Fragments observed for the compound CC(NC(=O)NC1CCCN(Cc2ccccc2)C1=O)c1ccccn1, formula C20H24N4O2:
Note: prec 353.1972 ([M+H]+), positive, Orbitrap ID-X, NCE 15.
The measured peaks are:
s (above 30% of base peak): 205.134, 149.071
m (5-30%): 353.197, 123.091
